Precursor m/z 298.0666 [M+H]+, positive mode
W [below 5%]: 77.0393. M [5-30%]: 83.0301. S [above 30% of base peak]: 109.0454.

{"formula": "C12H12FN3O3S", "fragments": "109.0454 C7H6F+", "groups": "sulfonamide; benzene ring; aryl fluoride", "smiles": "O=S(=O)(Cc1ccccc1F)Nc1noc(C2CC2)n1", "instrument": "Bruker timsTOF Pro 2", "collision_energy": "60 eV"}
